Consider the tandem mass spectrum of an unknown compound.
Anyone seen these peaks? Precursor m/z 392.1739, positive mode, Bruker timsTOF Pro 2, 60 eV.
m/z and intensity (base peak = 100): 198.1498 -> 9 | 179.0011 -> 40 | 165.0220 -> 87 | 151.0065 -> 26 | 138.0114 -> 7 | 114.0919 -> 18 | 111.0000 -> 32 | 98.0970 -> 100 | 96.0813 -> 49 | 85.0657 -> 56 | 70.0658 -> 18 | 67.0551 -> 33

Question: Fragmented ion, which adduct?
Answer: [M+H]+
Question: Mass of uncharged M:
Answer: 391.1663
Question: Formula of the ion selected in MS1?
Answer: C20H27ClN3O3+
Question: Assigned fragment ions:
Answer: 179.0011 C8H4ClN2O+; 165.0220 C8H6ClN2+; 98.0970 C6H12N+; 96.0813 C6H10N+; 85.0657 C5H9O+
Question: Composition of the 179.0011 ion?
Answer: C8H4ClN2O+
Question: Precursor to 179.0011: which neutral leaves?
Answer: C12H23NO2
Question: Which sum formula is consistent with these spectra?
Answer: C20H26ClN3O3
Question: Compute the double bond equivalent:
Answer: 9
Question: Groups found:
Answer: tertiary amine; benzene ring; piperidine; aryl chloride
Question: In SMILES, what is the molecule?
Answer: Clc1ccc(-c2noc(CCN3CCC(OCC4CCCO4)CC3)n2)cc1
